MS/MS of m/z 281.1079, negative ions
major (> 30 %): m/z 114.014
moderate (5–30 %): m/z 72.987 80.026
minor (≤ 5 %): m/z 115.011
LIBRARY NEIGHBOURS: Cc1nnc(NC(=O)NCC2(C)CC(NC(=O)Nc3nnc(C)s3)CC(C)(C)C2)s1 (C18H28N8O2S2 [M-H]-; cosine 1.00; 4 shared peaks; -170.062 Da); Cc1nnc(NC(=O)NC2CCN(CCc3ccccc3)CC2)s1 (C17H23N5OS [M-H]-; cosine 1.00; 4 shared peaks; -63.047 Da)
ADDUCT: [M-H]-
CANDIDATE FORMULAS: C12H18N4O2S (+0.5 ppm), C13H24Cl2O2 (-0.6 ppm), C10H20FN2O4P (+2.5 ppm), C11H22O6S (+5.2 ppm), C11H23ClN2O2S (-6.0 ppm); 27 CHNOPSFCl formulas within 10 ppm
FORMULA: C12H18N4O2S
GROUPS: alcohol; urea
SMILES: C1(NC(=O)Nc2nnc(C)s2)CC2CC(CO)CC21
NAME: rac-3-[(1R,5R,6S)-3-(hydroxymethyl)bicyclo[3.2.0]heptan-6-yl]-1-(5-methyl-1,3,4-thiadiazol-2-yl)urea
INSTRUMENT: Bruker timsTOF Pro 2
COLLISION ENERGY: 40 eV
CCS: 167.5
